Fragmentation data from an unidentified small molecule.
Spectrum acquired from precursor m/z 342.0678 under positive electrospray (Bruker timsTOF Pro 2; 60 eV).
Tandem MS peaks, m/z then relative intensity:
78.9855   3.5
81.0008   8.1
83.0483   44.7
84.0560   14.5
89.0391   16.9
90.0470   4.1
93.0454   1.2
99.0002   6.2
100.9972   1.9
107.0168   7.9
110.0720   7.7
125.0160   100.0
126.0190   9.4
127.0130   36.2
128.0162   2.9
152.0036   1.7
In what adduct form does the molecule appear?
[M+H]+
Parent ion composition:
C14H17ClN3O3S+
Provide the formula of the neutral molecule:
C14H16ClN3O3S
Structure, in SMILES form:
CS(=O)(=O)CCn1ccc(NC(=O)Cc2cccc(Cl)c2)n1
